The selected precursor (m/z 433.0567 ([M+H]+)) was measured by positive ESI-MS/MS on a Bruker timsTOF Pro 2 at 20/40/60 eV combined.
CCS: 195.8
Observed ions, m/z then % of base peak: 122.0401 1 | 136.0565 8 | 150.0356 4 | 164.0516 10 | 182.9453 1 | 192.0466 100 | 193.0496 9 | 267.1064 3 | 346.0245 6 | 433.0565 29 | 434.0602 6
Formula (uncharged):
C20H18BrFN2O3
Identify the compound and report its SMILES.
C1Cc2cc(C(=O)N3CCOC(c4ccccc4Br)C3)c(F)cc2NC1=O
